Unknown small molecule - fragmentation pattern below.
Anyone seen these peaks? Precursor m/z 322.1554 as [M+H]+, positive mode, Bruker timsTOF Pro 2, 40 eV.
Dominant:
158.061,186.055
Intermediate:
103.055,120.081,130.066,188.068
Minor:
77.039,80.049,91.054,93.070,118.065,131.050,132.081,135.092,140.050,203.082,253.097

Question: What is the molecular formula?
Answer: C19H19N3O2
Question: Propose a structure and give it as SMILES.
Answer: Cc1nc(-c2ccco2)ccc1C(=O)N1CCCC1c1ccc[nH]1
